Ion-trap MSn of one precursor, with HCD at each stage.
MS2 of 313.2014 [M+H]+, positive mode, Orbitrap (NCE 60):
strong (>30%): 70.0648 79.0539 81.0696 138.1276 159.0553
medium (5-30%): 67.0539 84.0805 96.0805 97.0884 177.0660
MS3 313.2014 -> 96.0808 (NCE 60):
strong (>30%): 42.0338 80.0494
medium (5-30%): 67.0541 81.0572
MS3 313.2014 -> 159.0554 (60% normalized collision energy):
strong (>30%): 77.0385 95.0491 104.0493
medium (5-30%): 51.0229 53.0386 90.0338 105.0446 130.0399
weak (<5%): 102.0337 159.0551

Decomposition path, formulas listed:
C18H25N4O+ -(C12H15N3O)-> C6H10N+
C18H25N4O+ -(C9H18N2)-> C9H7N2O+
1. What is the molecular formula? C18H24N4O
2. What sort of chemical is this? Indazoles
3. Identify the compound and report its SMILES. CN1C2CCCC1CC(NC(=O)c1nn(C)c3ccccc13)C2
4. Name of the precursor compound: granisetron
